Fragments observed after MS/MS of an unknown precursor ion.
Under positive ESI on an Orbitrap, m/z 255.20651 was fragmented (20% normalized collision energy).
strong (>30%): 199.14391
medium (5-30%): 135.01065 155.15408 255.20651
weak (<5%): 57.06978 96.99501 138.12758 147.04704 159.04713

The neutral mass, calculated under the [M+H]+ assumption, is 255.20651 - 1.0073 = 254.1992 Da.
Within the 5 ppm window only C14H26N2O2 is returned (error -0.8 ppm, RDBE 3).
Identify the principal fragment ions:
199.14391 C10H19N2O2+, loss of butene (C4H8)
155.15408 C9H19N2+, loss of a Boc group, as isobutene + CO2 (C5H8O2)
138.12758 C9H16N+, loss of C5H11NO2
Formula C14H26N2O2 - structure CC(C)(C)OC(=O)N1CC(CC2CCNCC2)C1.
